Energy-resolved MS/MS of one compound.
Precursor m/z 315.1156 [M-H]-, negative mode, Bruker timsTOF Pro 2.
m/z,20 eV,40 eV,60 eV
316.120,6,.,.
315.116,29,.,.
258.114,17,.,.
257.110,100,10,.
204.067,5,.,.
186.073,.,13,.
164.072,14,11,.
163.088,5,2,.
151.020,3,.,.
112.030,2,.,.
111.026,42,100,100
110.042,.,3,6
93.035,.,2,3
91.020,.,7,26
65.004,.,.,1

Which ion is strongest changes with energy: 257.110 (C15H14FN2O-) at the low end, 111.026 (C6H4FO-) at the high end.
Fragments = 257.110 C15H14FN2O-; 164.072 C9H10NO2-; 111.026 C6H4FO-
Formula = C17H17FN2O3
Smiles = CCNC(=O)c1cccc(NC(=O)COc2cccc(F)c2)c1
